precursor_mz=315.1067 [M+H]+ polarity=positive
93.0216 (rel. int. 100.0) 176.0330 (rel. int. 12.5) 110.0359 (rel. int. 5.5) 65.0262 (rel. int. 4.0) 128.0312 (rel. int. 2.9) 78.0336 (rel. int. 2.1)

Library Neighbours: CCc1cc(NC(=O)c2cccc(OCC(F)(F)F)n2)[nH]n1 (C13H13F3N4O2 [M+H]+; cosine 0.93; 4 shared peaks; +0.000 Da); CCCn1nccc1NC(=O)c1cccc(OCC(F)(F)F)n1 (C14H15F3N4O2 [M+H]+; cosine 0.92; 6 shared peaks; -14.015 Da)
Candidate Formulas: C13H13F3N4O2 (+1.2 ppm), C7H15F5N4O4 (-6.1 ppm), C19H11FN4 (+8.4 ppm), C10H17F3N4O2S (-9.6 ppm); 55 CHNOPSFCl formulas within 10 ppm
Formula: C13H13F3N4O2
Fragments: 176.0330 C7H5F3NO+, 65.0262 C4H3N+
Groups: amide; pyridine; pyrazole; trifluoromethyl
Smiles: CCn1cc(NC(=O)c2cccc(OCC(F)(F)F)n2)cn1
Instrument: Bruker timsTOF Pro 2
Collision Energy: 60 eV
Ccs: 170.5
